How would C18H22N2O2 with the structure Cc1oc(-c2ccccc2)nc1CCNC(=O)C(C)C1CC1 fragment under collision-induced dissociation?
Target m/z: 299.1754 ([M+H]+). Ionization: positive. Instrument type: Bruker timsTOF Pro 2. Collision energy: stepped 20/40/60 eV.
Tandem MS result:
186.092=100%
299.176=88%
229.098=63%
83.049=24%
105.034=22%
203.119=18%
104.050=18%
174.092=14%
77.039=7%
69.070=6%
144.081=5%
84.045=3%
Collision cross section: 173.4
